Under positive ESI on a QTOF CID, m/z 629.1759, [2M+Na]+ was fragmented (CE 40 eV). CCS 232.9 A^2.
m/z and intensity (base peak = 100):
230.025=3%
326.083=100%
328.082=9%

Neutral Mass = 303.0929
Precursor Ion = C32H34N2NaO6S2+
Fragments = 326.083 C16H17NNaO3S+
Formula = C16H17NO3S
Rdbe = 9
Groups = alcohol; sulfonamide; benzene ring
Smiles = O=S(=O)(NC1C=CC(CO)C1)c1cccc2ccccc12
